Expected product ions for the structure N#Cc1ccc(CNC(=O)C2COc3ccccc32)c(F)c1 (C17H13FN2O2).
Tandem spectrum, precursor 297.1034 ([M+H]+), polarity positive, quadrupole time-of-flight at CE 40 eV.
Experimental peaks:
	91.0546 : 639
	103.0537 : 23
	107.0299 : 120
	115.0543 : 30
	117.0704 : 168
	119.0496 : 236
	125.0468 : 77
	134.0404 : 1000
CCS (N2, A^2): 171.7
